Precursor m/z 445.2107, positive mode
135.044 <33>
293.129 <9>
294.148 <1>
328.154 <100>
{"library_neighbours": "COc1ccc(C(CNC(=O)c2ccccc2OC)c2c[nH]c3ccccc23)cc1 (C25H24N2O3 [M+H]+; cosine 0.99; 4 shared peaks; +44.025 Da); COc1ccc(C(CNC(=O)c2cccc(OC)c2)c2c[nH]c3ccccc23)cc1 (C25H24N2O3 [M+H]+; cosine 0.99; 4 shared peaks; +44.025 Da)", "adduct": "[M+H]+", "candidate_formulas": "C19H33Cl2F3N4 (0.0 ppm), C15H28F4N8OS (-2.0 ppm), C24H38Cl2OS (+3.1 ppm), C27H28N2O4 (-3.3 ppm), C18H30FN6O4P (-3.6 ppm); 78 CHNOPSFCl formulas within 5 ppm", "formula": "C27H28N2O4", "fragments": "328.154 C19H22NO4+, 293.129 C18H17N2O2+, 135.044 C8H7O2+", "diagnostic_ions": "135.044 = methylenedioxybenzyl or methoxybenzoyl", "groups": "amide; methoxy; benzene ring; indole", "smiles": "CCOc1ccc(C(CNC(=O)c2ccccc2OC)c2c[nH]c3ccccc23)cc1OC", "instrument": "Orbitrap ID-X", "collision_energy": "NCE 15"}
